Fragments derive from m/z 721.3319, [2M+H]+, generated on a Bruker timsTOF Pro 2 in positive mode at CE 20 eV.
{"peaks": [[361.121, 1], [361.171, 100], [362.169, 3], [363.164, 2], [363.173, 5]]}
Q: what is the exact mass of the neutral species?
360.1620
What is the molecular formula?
C18H24N4O2S
